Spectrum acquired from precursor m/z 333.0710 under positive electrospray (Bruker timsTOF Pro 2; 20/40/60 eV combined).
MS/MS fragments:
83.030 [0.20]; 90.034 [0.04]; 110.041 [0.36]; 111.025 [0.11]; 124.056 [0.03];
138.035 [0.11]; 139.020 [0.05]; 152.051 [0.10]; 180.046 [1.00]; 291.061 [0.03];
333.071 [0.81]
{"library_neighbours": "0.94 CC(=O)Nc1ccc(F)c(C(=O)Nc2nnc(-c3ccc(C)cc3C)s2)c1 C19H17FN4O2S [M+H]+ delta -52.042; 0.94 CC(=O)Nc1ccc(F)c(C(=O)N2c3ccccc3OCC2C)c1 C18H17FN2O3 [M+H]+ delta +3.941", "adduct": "[M+H-NH3]+", "formula": "C16H16FN3O3S", "precursor_ion": "C16H14FN2O3S+", "fragments": "291.061 C14H12FN2O2S+, 180.046 C9H7FNO2+, 152.051 C8H7FNO+, 138.035 C7H5FNO+, 110.041 C6H5FN+, 90.034 C6H4N+", "rdbe": "10", "smiles": "CC(=O)Nc1ccc(F)c(C(=O)Nc2sc(C)c(C)c2C(N)=O)c1"}
